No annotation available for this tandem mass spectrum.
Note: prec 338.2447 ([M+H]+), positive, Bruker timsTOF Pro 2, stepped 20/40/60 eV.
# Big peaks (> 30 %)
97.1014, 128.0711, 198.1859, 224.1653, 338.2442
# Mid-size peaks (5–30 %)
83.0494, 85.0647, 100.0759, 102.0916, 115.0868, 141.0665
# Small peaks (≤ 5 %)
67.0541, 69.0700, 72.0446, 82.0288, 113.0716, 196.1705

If [M+H]+ is correct, the neutral compound is 338.2447 - 1.0073 = 337.2374 Da.
The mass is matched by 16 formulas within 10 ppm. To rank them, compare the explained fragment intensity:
C18H31N3O3 +2.6 ppm, 100%
C12H32N7O2P +5.7 ppm, 98%
C13H32ClN7O +5.2 ppm, 80%
C11H28FN9O2 +7.2 ppm, 75%
Record: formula C18H31N3O3; mass accuracy +2.6 ppm; RDBE 5; chosen by fragment support.
Consistent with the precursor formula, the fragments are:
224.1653 C13H22NO2+, loss of C5H10N2O
198.1859 C12H24NO+, loss of C6H8N2O2
128.0711 C6H10NO2+, loss of C12H22N2O
115.0868 C5H11N2O+, loss of C13H21NO2
102.0916 C5H12NO+, loss of C13H20N2O2
97.1014 C7H13+, loss of C11H19N3O3
85.0647 C5H9O+, loss of C13H23N3O2
Here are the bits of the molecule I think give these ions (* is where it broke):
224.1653 *C(=O)N(CC1CCCO1)C1CCC(C)CC1
198.1859 *N(CC1CCCO1)C1CCC(C)CC1
128.0711 *C(=O)N(*)CC1CCCO1
115.0868 *NC1CCN(C)C1=O
Taken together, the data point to CC1CCC(N(CC2CCCO2)C(=O)NC2CCN(C)C2=O)CC1 (C18H31N3O3).
